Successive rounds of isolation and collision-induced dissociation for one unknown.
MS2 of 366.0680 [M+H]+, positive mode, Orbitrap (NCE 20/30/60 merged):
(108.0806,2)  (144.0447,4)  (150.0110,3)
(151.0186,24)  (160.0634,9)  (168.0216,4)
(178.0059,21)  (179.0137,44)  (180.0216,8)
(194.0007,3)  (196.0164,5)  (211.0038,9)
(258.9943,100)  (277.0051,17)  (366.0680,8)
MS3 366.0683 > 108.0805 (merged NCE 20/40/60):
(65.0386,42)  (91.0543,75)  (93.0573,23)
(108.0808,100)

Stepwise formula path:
C16H17ClN3O3S+ -(C9H7ClN2O3S)-> C7H10N+
What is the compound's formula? C16H16ClN3O3S. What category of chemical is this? Benzodiazines. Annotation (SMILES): c1c2c(cc(Cl)c1S(N)(=O)=O)NC(C)N(c1ccccc1C)C2=O. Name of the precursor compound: BIDD:GT0410.
